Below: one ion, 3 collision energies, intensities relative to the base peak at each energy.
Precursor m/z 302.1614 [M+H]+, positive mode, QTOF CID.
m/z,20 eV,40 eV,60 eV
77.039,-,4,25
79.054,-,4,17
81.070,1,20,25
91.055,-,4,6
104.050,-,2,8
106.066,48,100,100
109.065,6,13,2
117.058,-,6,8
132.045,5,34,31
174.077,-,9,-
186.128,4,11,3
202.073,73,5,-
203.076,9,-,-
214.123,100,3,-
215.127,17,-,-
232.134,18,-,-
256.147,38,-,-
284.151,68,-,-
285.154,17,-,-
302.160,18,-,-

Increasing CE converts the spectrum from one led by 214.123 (C14H16NO+) to one led by 106.066 (C7H8N+).
Q: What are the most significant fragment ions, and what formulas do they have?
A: 284.151 C15H18N5O+, 232.134 C14H18NO2+, 214.123 C14H16NO+, 202.073 C9H8N5O+, 186.128 C13H16N+, 132.045 C8H6NO+, 109.065 C7H9O+, 106.066 C7H8N+
Q: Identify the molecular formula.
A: C15H19N5O2
Q: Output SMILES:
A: O=C(Nc1ccc(Cc2nnn[nH]2)cc1)C1(O)CCCCC1
